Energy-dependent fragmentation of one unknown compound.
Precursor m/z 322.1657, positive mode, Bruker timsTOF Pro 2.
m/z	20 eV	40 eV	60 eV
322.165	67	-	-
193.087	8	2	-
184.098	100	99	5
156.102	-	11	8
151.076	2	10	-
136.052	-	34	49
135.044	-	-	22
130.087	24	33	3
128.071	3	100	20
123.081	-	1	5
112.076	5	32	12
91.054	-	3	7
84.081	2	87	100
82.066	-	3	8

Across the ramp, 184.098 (C9H14NO3+) is the base peak at the low end and 84.081 (C5H10N+) at the high end.
Adduct: [M+H]+
Formula: C17H23NO5
Smiles: COc1cc(C)ccc1OCCC(=O)N1CCCC(C(=O)O)C1
